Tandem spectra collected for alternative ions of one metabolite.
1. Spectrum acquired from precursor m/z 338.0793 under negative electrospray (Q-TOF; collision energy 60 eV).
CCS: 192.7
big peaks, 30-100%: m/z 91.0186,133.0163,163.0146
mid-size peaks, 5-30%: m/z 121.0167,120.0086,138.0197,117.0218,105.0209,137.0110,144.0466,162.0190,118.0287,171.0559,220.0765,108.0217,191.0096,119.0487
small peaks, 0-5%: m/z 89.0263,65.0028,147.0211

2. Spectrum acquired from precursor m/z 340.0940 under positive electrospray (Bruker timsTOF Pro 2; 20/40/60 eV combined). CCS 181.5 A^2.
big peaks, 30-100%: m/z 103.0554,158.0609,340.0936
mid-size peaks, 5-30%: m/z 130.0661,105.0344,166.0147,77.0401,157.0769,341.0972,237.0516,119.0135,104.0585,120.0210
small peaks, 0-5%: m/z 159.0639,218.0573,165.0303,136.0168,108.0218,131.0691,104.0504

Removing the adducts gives 339.0866 from 338.0793 as [M-H]-, 339.0867 from 340.0940 as [M+H]+.
Which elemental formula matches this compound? C17H13N3O5. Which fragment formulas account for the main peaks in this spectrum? from the [M-H]- precursor, 163.0146 C7H3N2O3-, 138.0197 C6H4NO3-, 121.0167 C6H3NO2-, 120.0086 C6H2NO2-, 91.0186 C6H3O-. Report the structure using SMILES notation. O=C(NCc1coc(-c2ccccc2)n1)c1ccc([N+](=O)[O-])c(O)c1.
